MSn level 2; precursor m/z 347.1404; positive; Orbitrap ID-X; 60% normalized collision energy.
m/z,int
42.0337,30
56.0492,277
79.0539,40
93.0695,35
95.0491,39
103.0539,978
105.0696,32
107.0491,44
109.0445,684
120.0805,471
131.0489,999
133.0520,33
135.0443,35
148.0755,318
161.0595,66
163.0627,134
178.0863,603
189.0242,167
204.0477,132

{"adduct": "[M+H]+", "neutral_mass": "346.1329", "candidate_formulas": "C18H19FN2O4 (+0.7 ppm), C19H23O4P (-0.8 ppm), C10H23FN4O6S (+2.6 ppm), C19H15FN6 (-3.2 ppm), C10H26N4O5S2 (-3.9 ppm); 37 CHNOPSFCl formulas within 5 ppm", "formula": "C18H19FN2O4", "fragments": "178.0863 C10H12NO2+, 131.0489 C9H7O+, 120.0805 C8H10N+, 109.0445 C7H6F+, 103.0539 C8H7+", "groups": "alcohol; urea; benzene ring; aryl fluoride", "smiles": "CC(O)(CNC(=O)NCc1ccc(F)cc1)c1ccc2c(c1)OCO2"}
